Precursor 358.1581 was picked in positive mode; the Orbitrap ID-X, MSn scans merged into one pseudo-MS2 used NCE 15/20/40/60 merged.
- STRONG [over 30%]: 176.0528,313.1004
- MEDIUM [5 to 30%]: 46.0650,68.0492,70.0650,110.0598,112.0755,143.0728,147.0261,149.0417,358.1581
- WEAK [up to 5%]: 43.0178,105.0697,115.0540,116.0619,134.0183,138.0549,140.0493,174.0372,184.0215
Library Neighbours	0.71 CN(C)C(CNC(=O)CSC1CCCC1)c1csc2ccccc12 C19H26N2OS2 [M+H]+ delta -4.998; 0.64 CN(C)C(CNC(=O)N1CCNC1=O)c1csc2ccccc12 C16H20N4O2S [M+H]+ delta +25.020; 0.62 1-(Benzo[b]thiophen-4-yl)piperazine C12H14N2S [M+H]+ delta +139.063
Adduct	[M+H]+
Formula	C19H23N3O2S
Precursor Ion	C19H24N3O2S+
Smiles	Cc1noc(C)c1CC(=O)NCC(c1csc2ccccc12)N(C)C
